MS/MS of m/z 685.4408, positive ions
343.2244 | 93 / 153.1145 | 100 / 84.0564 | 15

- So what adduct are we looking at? [2M+H]+
- What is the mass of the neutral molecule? 342.2168
- Give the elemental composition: C18H26N6O
- Ion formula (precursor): C36H53N12O2+
- Give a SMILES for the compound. CC(C)Nc1cccc(CNC(=O)N2CCCC2c2nncn2C)c1
- MS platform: Bruker timsTOF Pro 2
- CE: 40 eV
- CCS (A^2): 263.9
